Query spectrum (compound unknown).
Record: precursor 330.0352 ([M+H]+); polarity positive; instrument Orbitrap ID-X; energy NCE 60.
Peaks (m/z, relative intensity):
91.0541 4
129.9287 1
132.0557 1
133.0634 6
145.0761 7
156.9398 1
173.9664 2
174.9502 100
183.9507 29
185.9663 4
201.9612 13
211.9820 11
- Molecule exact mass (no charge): 329.0276
- what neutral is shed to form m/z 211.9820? C7H6N2
- Formula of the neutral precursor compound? C14H12BrN5
- Translate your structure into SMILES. Brc1cnc(N2CC(n3cnc4ccccc43)C2)nc1
